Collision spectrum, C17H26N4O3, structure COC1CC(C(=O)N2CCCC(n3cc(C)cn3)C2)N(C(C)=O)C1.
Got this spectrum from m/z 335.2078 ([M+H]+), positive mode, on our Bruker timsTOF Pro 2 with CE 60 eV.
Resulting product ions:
68.051 | 26; 84.082 | 7; 100.077 | 100
CCS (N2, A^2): 177.5
